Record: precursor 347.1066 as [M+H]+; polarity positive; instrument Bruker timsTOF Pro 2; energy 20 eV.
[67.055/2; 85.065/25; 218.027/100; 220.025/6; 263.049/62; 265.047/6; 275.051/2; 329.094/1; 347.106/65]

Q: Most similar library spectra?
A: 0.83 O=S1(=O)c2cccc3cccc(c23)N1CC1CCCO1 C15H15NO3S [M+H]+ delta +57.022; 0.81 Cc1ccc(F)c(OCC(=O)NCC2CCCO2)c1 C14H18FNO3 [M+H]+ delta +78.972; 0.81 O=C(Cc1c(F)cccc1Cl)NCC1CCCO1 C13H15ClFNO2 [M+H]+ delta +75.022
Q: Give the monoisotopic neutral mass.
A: 346.0987
Q: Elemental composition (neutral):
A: C17H18N2O4S
Q: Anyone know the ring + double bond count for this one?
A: 10
Q: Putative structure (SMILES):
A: O=C(CN1c2cccc3cccc(c23)S1(=O)=O)NC1CCOCC1
